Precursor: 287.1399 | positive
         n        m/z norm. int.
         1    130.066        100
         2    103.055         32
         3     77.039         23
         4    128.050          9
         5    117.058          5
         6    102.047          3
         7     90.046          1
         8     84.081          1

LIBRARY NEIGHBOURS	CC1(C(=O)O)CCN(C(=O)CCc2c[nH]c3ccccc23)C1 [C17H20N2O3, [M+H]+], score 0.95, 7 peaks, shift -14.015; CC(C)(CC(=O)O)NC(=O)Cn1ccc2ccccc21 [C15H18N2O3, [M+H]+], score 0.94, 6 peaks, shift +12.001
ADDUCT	[M+H]+
NEUTRAL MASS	286.1317
CANDIDATE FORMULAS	C11H21F3N2OS (-0.2 ppm), C8H20ClFN6O2 (+2.1 ppm), C13H25ClF2S (-2.6 ppm), C16H18N2O3 (+3.1 ppm), C14H15FN6 (-5.6 ppm); 30 CHNOPSFCl formulas within 10 ppm
FORMULA	C16H18N2O3
FRAGMENTS	130.066 C9H8N+; 128.050 C9H6N+; 117.058 C8H7N+; 77.039 C6H5+
DIAGNOSTIC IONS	77.039 = phenyl
GROUPS	carboxylic acid; amide; benzene ring; indole; piperidine
SMILES	O=C(O)C1CCCN(C(=O)Cn2ccc3ccccc32)C1
INSTRUMENT	Bruker timsTOF Pro 2
COLLISION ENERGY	60 eV
CCS	164.4
